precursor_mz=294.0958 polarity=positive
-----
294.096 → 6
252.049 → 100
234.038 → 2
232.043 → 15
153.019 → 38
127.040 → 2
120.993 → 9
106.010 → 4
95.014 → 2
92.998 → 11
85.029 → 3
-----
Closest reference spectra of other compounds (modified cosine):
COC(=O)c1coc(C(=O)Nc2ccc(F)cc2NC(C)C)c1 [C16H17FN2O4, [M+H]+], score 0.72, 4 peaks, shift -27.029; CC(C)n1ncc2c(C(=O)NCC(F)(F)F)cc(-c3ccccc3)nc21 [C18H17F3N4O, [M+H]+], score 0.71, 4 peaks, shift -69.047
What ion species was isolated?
[M+H]+
Possible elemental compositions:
C9H15F4NO5 (-0.4 ppm), C8H16N5O5P (-1.3 ppm), C12H14F3NO4 (+3.5 ppm); 36 CHNOPSFCl formulas within 10 ppm
Molecular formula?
C12H14F3NO4
Contained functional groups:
ester, amide, methoxy, furan, trifluoromethyl
Deduced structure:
COC(=O)c1coc(C(=O)N(CC(F)(F)F)C(C)C)c1
Instrument:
Bruker timsTOF Pro 2
Which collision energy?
stepped 20/40/60 eV
